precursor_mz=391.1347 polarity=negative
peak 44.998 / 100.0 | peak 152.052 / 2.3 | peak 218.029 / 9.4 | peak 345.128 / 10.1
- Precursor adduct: [M+HCOO]-
- Possible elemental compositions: C15H23FN2O4S (+0.7 ppm), C17H25Cl2FN2 (-4.0 ppm), C11H22F3N4O3P (-4.8 ppm); 40 CHNOPSFCl formulas within 5 ppm
- Top-ranked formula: C15H23FN2O4S
- What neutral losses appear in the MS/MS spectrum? CH2O2 (formic acid from the adduct) to 345.128
- Give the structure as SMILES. CCOC1CCCN(S(=O)(=O)c2cc(F)ccc2NCCO)C1
- Instrument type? Orbitrap ID-X, MSn scans merged into one pseudo-MS2
- Energy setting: NCE 15/20/40/60 merged
